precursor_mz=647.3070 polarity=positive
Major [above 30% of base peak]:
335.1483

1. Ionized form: [2M+Na]+
2. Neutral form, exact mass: 312.1586
3. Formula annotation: C17H20N4O2
4. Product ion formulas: 335.1483 C17H20N4NaO2+
5. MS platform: Bruker timsTOF Pro 2
6. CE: 20 eV
7. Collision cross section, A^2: 249.1
